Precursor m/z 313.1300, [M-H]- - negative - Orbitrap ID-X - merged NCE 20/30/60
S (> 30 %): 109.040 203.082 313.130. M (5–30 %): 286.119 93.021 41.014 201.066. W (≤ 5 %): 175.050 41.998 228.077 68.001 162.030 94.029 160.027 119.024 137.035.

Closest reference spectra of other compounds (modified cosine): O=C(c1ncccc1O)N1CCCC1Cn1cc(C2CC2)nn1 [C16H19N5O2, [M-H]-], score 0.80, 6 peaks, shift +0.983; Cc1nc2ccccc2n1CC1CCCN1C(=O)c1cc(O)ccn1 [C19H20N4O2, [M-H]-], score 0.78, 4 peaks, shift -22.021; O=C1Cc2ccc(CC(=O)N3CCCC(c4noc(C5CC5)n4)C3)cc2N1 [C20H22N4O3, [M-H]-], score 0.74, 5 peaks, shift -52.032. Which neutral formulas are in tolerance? C10H19N8O2P (+1.3 ppm), C16H18N4O3 (-2.0 ppm), C11H27ClN4S2 (+2.3 ppm), C11H21F3N4OS (-4.9 ppm); 21 CHNOPSFCl formulas within 5 ppm. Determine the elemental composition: C16H18N4O3. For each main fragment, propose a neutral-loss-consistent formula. 286.119 C15H16N3O3-, 203.082 C11H11N2O2-, 201.066 C11H9N2O2-, 175.050 C9H7N2O2-, 109.040 C5H5N2O-, 68.001 C2N2O-, 41.998 CNO-, 41.014 CHN2-. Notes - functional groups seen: amide; pyridine; piperidine. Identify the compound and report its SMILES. C(=O)(c1cncc(O)c1)N1CCCCC1c1noc(C2CC2)n1.
